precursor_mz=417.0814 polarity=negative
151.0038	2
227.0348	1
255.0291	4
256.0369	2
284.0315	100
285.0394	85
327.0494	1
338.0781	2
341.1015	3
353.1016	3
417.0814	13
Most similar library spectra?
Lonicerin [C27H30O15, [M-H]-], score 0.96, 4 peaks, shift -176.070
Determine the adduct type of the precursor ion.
[M-H]-
Formulas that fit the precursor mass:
C19H19ClF4N2S (-1.6 ppm), C15H25Cl2FN2O4S (-2.2 ppm), C20H18O10 (-3.2 ppm); 135 CHNOPSFCl formulas within 5 ppm
Determine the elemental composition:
C20H18O10
Major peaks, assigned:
285.0394 C15H9O6-; 284.0315 C15H8O6-; 255.0291 C14H7O5-
Which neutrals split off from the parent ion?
C5H8O4 (an anhydropentose) to 285.0394
List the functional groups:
phenol, alcohol, benzene ring
Compound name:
Juglanin
Q: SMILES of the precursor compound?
O=c1c(OC2OC(CO)C(O)C2O)c(-c2ccc(O)cc2)oc2cc(O)cc(O)c12
Instrument:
Orbitrap ID-X
CE:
30% (normalized)
